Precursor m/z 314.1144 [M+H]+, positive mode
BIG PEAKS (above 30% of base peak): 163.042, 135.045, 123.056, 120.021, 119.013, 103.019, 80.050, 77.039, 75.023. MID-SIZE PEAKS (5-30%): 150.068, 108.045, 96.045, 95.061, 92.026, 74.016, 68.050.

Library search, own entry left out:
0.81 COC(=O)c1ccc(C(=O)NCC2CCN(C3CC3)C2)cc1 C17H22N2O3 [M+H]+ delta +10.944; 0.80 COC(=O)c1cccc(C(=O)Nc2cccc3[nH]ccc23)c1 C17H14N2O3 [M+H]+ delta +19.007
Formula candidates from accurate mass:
C16H21ClFNS (+1.3 ppm), C16H15N3O4 (+2.8 ppm), C15H18F2NO2P (+8.9 ppm); 45 CHNOPSFCl formulas within 10 ppm
Elemental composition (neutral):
C16H15N3O4
Assign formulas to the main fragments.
135.045 C8H7O2+; 120.021 C5H2N3O+; 103.019 C7H3O+
What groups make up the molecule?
ester, amide, methoxy, benzene ring, pyrimidine
Resolved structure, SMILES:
c12c(nc[nH]c1=O)CCN(C(=O)c1ccc(C(=O)OC)cc1)C2
Instrument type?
Bruker timsTOF Pro 2
CE:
60 eV
Collision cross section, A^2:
181.0
